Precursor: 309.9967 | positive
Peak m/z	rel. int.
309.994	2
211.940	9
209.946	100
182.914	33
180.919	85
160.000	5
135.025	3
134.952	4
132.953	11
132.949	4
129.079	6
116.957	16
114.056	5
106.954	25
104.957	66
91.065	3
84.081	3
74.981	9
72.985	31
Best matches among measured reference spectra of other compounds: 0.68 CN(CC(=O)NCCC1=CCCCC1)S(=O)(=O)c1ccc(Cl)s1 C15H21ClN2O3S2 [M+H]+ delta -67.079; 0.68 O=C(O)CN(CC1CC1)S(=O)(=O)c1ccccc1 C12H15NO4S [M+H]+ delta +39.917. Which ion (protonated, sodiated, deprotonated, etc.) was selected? [M+H]+. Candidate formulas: C10H12ClNO4S2 (-0.7 ppm), C16H2ClF2N3 (-3.6 ppm), C9H9FNO6PS (+7.1 ppm), C8H9ClN3O6P (-7.5 ppm), C12H4FNO8 (-8.6 ppm); 63 CHNOPSFCl formulas within 10 ppm. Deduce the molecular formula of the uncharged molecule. C10H12ClNO4S2. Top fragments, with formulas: 209.946 C5H5ClNO2S2+; 180.919 C4H2ClO2S2+; 129.079 C6H11NO2+; 116.957 C4H2ClS+; 114.056 C5H8NO2+. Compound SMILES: C(C1CC1)N(CC(=O)O)S(=O)(=O)c1ccc(Cl)s1. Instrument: Bruker timsTOF Pro 2. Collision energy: stepped 20/40/60 eV. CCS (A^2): 162.0.
